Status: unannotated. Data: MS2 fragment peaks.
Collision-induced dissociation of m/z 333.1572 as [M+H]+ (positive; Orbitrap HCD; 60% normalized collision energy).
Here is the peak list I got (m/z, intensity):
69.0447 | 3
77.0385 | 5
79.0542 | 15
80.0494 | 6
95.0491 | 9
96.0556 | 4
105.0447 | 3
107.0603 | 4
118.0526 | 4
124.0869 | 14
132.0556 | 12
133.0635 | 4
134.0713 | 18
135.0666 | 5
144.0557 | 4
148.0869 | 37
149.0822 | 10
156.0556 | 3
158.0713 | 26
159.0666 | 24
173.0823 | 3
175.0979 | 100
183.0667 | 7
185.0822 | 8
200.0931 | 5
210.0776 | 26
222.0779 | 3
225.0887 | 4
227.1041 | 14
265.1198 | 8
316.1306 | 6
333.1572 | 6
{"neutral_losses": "H3N (ammonia) to 316.1306", "formula": "C17H16N8", "smiles": "c1cc(Nc2cc(C3CC3)[nH]n2)nc(Nc2ccc3nc[nH]c3c2)n1", "name": "2-N-(1H-benzimidazol-5-yl)-4-N-(3-cyclopropyl-1H-pyrazol-5-yl)pyrimidine-2,4-diamine"}
